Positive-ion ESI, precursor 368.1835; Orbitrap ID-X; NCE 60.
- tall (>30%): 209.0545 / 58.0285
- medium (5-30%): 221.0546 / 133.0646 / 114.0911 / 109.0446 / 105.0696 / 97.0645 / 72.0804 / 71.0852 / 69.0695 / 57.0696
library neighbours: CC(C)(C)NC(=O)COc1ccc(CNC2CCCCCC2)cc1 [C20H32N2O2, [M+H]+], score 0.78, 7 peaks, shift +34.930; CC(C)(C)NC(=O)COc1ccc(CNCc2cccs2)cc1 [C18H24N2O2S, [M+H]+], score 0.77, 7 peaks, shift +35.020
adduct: [M]+
formula: C20H24N4O3
diagnostic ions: 57.0696 = butyl cation
smiles: CC(C)(C)NC(=O)COc1ccc(CNc2ccc3[nH]c(=O)[nH]c3c2)cc1
